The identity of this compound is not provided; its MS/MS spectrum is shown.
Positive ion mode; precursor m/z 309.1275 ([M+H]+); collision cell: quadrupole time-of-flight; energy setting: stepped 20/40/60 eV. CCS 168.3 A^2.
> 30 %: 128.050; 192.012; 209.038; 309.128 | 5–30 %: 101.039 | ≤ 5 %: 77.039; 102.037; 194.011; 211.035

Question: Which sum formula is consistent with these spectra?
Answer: C15H20N2O3S
Question: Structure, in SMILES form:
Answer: CC(C)CC(CO)NS(=O)(=O)c1cccc2cccnc12
